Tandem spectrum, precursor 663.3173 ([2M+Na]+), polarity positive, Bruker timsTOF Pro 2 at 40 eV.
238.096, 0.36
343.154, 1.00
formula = C19H20N4O
precursor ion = C38H40N8NaO2+
smiles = n1(CCc2ccccn2)c(NC(=O)CC2CC2)nc2ccccc21
